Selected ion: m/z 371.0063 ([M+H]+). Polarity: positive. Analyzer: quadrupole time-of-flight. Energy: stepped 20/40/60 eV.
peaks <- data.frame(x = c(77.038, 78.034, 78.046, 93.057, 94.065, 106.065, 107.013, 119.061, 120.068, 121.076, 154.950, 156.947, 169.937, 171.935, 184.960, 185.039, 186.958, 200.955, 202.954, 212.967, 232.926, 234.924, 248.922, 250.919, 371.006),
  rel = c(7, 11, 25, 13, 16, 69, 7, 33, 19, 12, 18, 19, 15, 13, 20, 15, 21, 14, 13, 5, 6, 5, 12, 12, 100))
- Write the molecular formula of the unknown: C14H15BrN2O3S
- Connectivity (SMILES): O=S(=O)(NCCc1ccccn1)c1ccc(OC)c(Br)c1
